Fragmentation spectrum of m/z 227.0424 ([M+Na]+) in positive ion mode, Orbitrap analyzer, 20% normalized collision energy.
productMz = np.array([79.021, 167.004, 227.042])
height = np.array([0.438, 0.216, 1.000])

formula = C10H8N2O3
